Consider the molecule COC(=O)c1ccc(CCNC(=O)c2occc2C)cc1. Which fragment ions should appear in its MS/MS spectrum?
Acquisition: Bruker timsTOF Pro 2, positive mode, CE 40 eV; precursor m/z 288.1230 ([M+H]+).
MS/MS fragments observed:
Intense, > 30 % at m/z 103.0553 [C8H7+],109.0292 [C6H5O2+],131.0497 [C9H7O+].
Moderate, 5–30 % at m/z 77.0398 [C6H5+],91.0552 [C7H7+],117.0707 [C9H9+].
Faint, ≤ 5 % at m/z 119.0862 [C9H11+],163.0762 [C10H11O2+].
CCS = 166.2
